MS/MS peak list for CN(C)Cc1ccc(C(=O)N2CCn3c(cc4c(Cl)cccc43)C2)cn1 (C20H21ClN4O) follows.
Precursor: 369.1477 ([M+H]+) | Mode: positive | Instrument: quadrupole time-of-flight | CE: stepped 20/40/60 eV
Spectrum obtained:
- (92.050,26)
- (163.087,7)
- (165.103,7)
- (203.038,8)
- (204.045,6)
- (205.052,34)
- (369.148,100)
Collision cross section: 198.5
